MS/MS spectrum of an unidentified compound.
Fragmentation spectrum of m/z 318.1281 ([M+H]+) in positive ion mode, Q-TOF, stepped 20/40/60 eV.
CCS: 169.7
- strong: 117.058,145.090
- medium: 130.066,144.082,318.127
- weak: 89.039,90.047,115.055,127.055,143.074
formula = C16H19N3O2S
groups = aniline nitrogen; sulfonamide; benzene ring; imidazole
smiles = CC(C)c1nc(S(=O)(=O)N2CC3(CC3)c3ccccc32)c[nH]1
name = 1'-{[2-(propan-2-yl)-1H-imidazol-4-yl]sulfonyl}-1',2'-dihydrospiro[cyclopropane-1,3'-indole]
